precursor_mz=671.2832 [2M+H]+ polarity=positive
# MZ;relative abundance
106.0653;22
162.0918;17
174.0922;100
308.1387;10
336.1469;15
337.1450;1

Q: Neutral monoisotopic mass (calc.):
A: 335.1382
Q: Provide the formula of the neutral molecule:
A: C18H17N5O2
Q: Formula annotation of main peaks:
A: 336.1469 C18H18N5O2+; 174.0922 C11H12NO+; 162.0918 C10H12NO+; 106.0653 C7H8N+
Q: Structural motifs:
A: amide, benzene ring
Q: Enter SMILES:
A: O=C(NCc1ccc(NC(=O)C2CC2)cc1)c1ccc2[nH]nnc2c1
Q: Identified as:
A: N-[(4-cyclopropaneamidophenyl)methyl]-1H-1,2,3-benzotriazole-5-carboxamide
Q: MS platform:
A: Bruker timsTOF Pro 2
Q: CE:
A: 40 eV
Q: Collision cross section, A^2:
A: 258.7
